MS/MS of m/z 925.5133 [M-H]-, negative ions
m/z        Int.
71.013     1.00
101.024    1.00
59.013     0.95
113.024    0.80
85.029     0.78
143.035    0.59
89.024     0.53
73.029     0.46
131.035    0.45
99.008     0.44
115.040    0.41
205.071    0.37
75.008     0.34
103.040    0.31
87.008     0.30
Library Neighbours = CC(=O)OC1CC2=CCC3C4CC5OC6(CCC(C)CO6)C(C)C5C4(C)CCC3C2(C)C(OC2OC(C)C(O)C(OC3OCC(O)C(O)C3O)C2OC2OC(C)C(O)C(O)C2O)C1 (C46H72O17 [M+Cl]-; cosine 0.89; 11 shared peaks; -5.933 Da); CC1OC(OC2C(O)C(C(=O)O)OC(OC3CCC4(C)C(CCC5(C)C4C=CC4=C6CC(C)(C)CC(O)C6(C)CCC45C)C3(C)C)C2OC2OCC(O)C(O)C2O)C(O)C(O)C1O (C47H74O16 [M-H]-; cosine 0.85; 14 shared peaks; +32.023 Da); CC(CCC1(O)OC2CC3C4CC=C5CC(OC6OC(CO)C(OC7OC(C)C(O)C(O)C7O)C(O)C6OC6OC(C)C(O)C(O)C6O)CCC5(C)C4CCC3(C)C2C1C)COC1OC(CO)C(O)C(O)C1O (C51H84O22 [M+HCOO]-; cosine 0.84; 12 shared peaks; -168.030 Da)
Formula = C48H78O17
Precursor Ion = C48H77O17-
Diagnostic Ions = 113.024 = hexuronic-acid or hexose ring fragment, 59.013 = acetate or sugar cross-ring ion
Class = Lipids and lipid-like molecules > Prenol lipids > Terpene glycosides
Np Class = Terpenoids / Triterpenoids / Oleanane triterpenoids
Smiles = CC1OC(OC2C(OC3C(OC4CCC5(C)C(CCC6(C)C5CC=C5C7CC(C)(C)CC(O)C7(C)CCC56C)C4(C)C)OC(C(=O)O)C(O)C3O)OC(CO)C(O)C2O)C(O)C(O)C1O
Reported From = Pueraria montana, Abrus precatorius
Instrument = Orbitrap ID-X
Collision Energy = stepped or merged NCE 20/45/60
